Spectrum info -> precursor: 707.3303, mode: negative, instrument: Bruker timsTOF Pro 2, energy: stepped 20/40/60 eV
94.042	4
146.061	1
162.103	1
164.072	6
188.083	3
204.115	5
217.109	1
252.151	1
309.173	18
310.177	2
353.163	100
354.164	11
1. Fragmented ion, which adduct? [2M-H]-
2. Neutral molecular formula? C19H22N4O3
3. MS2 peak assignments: 353.163 C19H21N4O3-; 309.173 C18H21N4O-; 204.115 C11H14N3O-; 164.072 C9H10NO2-; 94.042 C4H4N3-
4. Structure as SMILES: O=C(O)CN(Cc1ccccc1)C(=O)C1CCN(c2cnccn2)CC1
